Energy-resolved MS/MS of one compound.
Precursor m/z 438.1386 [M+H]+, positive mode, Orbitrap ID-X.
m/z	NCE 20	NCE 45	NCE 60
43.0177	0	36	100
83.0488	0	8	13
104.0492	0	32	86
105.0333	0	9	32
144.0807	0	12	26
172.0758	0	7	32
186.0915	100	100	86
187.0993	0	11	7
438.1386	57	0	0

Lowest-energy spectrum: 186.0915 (C12H12NO+) on top. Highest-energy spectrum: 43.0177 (C2H3O+) on top.
1. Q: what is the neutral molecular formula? C24H23NO5S
2. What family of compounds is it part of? Azoles / Oxazoles
3. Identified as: Aleglitazar
4. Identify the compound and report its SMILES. COC(Cc1ccc(OCCc2nc(-c3ccccc3)oc2C)c2ccsc12)C(=O)O
